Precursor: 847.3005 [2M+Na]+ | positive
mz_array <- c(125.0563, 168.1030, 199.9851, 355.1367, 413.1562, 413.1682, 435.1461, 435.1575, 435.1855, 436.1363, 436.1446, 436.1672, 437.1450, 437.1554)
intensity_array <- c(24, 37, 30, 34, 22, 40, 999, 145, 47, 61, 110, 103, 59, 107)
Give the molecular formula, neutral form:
C21H24N4O3S
Major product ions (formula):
435.1461 C21H24N4NaO3S+
MS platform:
Bruker timsTOF Pro 2
Energy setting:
20/40/60 eV combined
Collision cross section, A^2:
254.9
